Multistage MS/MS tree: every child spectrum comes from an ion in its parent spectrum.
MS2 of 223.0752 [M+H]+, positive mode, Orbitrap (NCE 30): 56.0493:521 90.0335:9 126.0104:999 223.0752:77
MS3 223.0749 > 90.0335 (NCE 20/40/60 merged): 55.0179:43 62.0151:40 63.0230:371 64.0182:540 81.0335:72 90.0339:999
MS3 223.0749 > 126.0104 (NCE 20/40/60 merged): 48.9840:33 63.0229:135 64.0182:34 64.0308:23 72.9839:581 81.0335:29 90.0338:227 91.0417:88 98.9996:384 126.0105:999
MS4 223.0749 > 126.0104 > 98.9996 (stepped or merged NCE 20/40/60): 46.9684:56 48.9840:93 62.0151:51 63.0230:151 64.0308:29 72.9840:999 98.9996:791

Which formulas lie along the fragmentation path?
C10H12ClN4+ -(C4H8ClN3)-> C6H4N+
C10H12ClN4+ -(C4H7N3)-> C6H5ClN+ -(CHN)-> C5H4Cl+
{"formula": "C10H11ClN4", "class": "Halopyridines", "np_class": "Alkaloids; Nicotinic acid alkaloids; Pyridine alkaloids", "name": "Acetamiprid", "smiles": "C(C)(=NC#N)N(C)Cc1ccc(Cl)nc1"}
